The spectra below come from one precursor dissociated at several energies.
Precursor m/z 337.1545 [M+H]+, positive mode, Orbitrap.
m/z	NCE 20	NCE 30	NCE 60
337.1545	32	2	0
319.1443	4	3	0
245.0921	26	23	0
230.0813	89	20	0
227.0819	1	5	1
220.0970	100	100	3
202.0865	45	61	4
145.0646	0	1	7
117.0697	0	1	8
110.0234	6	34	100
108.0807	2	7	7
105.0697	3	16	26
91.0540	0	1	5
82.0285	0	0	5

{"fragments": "245.0921 C13H13N2O3+; 230.0813 C13H12NO3+; 202.0865 C12H12NO2+; 110.0234 C5H4NO2+; 105.0697 C8H9+", "formula": "C20H20N2O3", "smiles": "C12C=CC(C3CC13)C1C(=O)N(CC(=O)Nc3cccc(C)c3)C(=O)C21"}
